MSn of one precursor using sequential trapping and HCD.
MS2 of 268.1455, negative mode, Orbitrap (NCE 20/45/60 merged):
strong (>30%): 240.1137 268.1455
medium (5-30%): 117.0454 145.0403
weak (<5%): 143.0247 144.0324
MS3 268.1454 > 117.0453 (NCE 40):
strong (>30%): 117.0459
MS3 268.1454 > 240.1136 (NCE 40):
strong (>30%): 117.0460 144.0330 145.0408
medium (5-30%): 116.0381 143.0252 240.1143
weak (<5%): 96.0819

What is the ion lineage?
C16H18N3O- -(C9H13NO)-> C7H5N2-
C16H18N3O- -(C2H4)-> C14H14N3O-
- Give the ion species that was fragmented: [M-H]-
- Formula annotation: C16H19N3O
- Top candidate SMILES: c12cccnc1c(C(=O)N1CCCC1C1CCC1)c[nH]2
